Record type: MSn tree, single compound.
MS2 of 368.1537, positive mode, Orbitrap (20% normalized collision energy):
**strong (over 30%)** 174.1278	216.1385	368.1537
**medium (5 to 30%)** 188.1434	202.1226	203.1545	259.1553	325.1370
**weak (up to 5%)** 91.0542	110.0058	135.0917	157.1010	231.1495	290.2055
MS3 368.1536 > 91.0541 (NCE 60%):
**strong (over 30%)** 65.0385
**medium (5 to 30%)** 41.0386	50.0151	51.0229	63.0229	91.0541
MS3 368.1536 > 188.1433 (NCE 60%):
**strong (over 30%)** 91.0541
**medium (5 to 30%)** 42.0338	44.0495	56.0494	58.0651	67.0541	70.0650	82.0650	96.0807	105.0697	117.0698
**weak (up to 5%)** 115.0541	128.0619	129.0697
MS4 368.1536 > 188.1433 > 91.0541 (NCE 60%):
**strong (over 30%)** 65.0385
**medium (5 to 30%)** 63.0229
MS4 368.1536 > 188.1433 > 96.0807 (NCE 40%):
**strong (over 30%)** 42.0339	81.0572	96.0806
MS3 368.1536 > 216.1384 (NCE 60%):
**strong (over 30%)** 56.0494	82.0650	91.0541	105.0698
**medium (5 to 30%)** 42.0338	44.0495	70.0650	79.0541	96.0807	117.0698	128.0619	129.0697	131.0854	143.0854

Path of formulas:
C19H22N5OS+ -(C12H15N5OS)-> C7H7+
C19H22N5OS+ -(C6H4N4OS)-> C13H18N+ -(C6H11N)-> C7H7+
C19H22N5OS+ -(C6H4N4OS)-> C13H18N+ -(C7H8)-> C6H10N+
C19H22N5OS+ -(C5H4N4S)-> C14H18NO+
Adduct: [M+H]+
Formula: C19H21N5OS
Smiles: c1(CC2CCN(C(=O)Cn3nnnc3-c3ccsc3)CC2)ccccc1
